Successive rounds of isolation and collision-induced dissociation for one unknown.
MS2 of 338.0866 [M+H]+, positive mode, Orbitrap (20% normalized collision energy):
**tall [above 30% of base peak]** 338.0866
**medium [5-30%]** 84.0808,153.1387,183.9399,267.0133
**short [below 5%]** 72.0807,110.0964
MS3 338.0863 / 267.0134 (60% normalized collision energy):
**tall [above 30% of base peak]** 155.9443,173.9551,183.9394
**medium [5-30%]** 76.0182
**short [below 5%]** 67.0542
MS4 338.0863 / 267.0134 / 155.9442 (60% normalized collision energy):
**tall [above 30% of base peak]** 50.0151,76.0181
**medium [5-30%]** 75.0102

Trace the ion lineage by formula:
C15H21BrN3O+, minus C4H9N gives C11H12BrN2O+, minus C6H9NO gives C5H3BrN+
Best-fit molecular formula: C15H20BrN3O
How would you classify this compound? Organoheterocyclic compounds > Pyridines and derivatives > Pyridinecarboxylic acids and derivatives
Structure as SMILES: O=C(c1cncc(Br)c1)N1CCC(N2CCCC2)CC1
